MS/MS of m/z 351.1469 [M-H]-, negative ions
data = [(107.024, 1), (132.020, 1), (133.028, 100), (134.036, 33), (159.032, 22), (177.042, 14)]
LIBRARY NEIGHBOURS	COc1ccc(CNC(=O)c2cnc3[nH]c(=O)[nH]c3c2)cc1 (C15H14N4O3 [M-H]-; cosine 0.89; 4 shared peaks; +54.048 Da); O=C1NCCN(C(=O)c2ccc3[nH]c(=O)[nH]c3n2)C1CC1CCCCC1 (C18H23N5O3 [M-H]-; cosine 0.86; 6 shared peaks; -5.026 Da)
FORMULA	C19H20N4O3
RDBE	12
SMILES	COc1ccc(C2(NC(=O)c3cnc4[nH]c(=O)[nH]c4c3)CCCC2)cc1
INSTRUMENT	Bruker timsTOF Pro 2
COLLISION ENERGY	60 eV
CCS	197.2
